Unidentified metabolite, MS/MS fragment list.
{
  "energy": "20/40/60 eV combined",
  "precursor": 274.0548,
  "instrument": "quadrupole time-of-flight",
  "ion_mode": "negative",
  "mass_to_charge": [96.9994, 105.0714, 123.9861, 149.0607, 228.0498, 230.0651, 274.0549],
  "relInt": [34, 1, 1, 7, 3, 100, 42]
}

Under [M-H]-, neutral M equals 274.0548 + 1.0073 = 275.0621 Da.
10 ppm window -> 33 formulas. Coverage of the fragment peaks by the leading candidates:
C6H15ClFN5O2S +0.6 ppm, 99%
C14H13NO3S +1.7 ppm, 100%
C11H14FNO4S -2.5 ppm, 100%
C8H14N5O2PS +5.4 ppm, 100%
C7H10FN7O2S +7.3 ppm, 100%
Candidate C14H13NO3S preferred (+1.7 ppm, RDBE 9); candidates such as C11H14FNO4S achieve the same coverage only with more heteroatom kinds.
Assign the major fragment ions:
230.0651 C13H12NOS-, loss of carbon dioxide (CO2)
228.0498 C13H10NOS-, loss of formic acid (or H2O + CO) (CH2O2)
96.9994 C4H3NS-, loss of C10H9O3
Solution: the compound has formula C14H13NO3S and SMILES CCc1ccc(C(=O)Nc2sccc2C(=O)O)cc1.
